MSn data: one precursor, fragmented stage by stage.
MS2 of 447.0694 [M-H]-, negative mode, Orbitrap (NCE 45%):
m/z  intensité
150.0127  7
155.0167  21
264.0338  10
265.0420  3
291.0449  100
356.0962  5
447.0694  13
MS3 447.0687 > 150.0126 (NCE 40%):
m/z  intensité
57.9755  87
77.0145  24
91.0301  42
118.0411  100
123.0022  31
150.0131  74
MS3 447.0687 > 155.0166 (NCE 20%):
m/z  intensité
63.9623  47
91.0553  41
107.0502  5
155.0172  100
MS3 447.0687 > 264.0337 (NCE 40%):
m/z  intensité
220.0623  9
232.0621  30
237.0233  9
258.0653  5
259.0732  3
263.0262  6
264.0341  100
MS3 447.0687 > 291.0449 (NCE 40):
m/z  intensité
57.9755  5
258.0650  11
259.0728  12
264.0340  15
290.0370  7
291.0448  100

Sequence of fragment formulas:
C21H15N6O2S2- -(C15H11N3O2S)-> C6H4N3S-
C21H15N6O2S2- -(C14H8N6S)-> C7H7O2S-
1. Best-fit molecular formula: C21H16N6O2S2
2. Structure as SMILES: Cc1ccc(S(=O)(=O)Nc2nc3ccccc3nc2Nc2ccc3nsnc3c2)cc1
